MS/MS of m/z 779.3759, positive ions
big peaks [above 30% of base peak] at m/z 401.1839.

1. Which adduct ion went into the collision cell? [2M+Na]+
2. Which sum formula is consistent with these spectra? C23H26N2O3
3. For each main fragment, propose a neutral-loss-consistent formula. 401.1839 C23H26N2NaO3+
4. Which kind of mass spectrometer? Bruker timsTOF Pro 2
5. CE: stepped 20/40/60 eV
6. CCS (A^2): 267.4
